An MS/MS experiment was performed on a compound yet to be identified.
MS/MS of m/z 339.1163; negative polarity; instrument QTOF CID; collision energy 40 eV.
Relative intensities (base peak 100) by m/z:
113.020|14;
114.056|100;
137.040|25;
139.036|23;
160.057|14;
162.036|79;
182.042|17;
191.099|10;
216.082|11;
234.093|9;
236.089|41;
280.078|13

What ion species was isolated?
[M-H]-
Empirical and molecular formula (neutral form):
C16H18F2N2O4
Total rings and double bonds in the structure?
8
Proposed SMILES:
Fc1cc(F)ccc1C(CC(=O)N1CCC(C(=O)O)C1)NC(C)=O
